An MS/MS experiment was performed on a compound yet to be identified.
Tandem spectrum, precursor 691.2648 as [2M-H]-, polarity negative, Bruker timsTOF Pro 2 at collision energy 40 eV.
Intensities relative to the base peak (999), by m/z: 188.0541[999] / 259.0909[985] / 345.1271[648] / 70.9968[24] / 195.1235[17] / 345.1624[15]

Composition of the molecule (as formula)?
C18H22N2O3S
Propose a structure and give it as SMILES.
CCN(CC(C)C(=O)O)C(=O)c1sc(Cc2ccccc2)nc1C
